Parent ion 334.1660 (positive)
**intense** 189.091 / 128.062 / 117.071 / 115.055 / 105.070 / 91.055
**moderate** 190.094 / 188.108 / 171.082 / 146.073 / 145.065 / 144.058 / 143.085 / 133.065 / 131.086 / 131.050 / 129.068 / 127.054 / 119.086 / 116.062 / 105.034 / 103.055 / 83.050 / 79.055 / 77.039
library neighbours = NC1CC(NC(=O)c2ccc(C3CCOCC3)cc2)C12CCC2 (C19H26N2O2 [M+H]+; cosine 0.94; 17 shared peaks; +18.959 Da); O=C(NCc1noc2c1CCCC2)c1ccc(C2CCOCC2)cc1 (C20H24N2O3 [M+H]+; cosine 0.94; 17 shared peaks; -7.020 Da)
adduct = [M+H]+
formula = C18H23NO5
precursor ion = C18H24NO5+
fragments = 189.091 C12H13O2+; 128.062 C10H8+; 117.071 C9H9+; 116.062 C9H8+; 115.055 C9H7+; 105.070 C8H9+; 105.034 C7H5O+; 91.055 C7H7+
diagnostic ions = 105.034 = benzoyl; 91.055 = benzyl/tropylium; 77.039 = phenyl
smiles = C1COCCC1c1ccc(C(=O)NC2(CC(=O)O)CCOC2)cc1
instrument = Bruker timsTOF Pro 2
collision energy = 60 eV
ccs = 184.8
